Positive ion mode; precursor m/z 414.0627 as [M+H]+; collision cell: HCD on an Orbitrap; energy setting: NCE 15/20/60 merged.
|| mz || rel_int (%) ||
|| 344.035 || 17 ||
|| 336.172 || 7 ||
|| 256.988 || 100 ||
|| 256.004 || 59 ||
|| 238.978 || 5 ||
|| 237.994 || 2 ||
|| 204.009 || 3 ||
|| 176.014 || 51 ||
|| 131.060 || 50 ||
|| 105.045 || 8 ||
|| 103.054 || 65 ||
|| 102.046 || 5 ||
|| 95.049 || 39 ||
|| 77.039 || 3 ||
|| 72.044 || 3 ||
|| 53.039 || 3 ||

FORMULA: C18H13Cl2N7O
GROUPS: amide; benzene ring; pyrazole; aryl chloride
SMILES: O=C(NC(c1ccccc1)c1nn[nH]n1)c1ccn(-c2ccc(Cl)cc2Cl)n1
